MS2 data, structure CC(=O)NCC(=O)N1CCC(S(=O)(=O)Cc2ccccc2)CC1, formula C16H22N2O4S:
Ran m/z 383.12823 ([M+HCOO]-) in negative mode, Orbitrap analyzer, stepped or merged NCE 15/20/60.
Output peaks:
mz=44.99765 height=100
mz=63.96185 height=29 assignment=O2S-
mz=155.01635 height=34
mz=337.12180 height=27 assignment=C16H21N2O4S-
